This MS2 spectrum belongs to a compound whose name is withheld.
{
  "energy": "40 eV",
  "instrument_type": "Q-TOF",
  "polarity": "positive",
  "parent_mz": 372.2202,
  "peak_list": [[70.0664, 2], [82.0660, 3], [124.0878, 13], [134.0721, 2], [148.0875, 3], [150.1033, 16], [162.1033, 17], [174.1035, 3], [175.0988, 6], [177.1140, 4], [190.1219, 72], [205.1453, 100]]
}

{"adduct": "[M+H]+", "formula": "C20H26FN5O", "smiles": "CN(Cc1ccccc1F)C(=O)CN1CCN(c2cc(C3CC3)n[nH]2)CC1"}
